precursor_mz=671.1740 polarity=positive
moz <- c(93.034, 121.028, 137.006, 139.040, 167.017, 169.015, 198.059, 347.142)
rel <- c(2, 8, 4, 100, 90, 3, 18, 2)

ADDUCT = [2M+H]+
FORMULA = C16H17NO5S
FRAGMENTS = 198.059 C9H12NO2S+, 167.017 C8H7O2S+, 139.040 C7H7O3+, 137.006 C7H5OS+, 121.028 C7H5O2+
GROUPS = carboxylic acid; amide; furan; thiophene
SMILES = C1COCc2cc(C(=O)N(C)Cc3cc(C(=O)O)c(C)o3)sc21
INSTRUMENT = Bruker timsTOF Pro 2
COLLISION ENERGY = 60 eV
CCS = 244.2
